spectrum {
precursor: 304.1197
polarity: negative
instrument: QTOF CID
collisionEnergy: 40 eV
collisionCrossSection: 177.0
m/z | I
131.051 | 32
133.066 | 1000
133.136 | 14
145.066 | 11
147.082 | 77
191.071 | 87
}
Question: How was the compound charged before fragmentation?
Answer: [M-H]-
Question: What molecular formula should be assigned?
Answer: C16H19NO5
Question: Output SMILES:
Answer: O=C(O)C1COCCN1C(=O)COc1ccc2c(c1)CCC2
Question: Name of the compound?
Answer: 4-[2-(2,3-dihydro-1H-inden-5-yloxy)acetyl]morpholine-3-carboxylic acid
